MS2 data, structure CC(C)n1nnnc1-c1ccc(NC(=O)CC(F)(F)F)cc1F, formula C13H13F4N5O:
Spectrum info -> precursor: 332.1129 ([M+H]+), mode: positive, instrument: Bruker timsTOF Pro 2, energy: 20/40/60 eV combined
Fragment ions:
90.034 3
111.005 3
111.048 2
117.045 5
125.051 3
137.051 13
138.035 18
150.047 7
178.042 2
247.049 46
262.061 11
290.067 100
332.114 8
